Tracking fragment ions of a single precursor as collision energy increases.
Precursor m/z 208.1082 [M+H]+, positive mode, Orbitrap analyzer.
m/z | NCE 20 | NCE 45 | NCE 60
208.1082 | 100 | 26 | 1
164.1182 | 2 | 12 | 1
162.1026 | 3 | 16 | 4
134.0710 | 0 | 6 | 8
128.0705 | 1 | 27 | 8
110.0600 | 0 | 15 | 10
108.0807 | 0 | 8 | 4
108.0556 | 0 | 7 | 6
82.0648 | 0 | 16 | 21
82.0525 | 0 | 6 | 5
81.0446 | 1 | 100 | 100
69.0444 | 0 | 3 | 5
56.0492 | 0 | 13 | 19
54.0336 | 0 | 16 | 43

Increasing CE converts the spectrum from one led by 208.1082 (C10H14N3O2+) to one led by 81.0446 (C4H5N2+).
FORMULA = C10H13N3O2
NAME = 1-(Pyrazin-2-yl)piperidine-3-carboxylic acid
SMILES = O=C(O)C1CCCN(c2cnccn2)C1
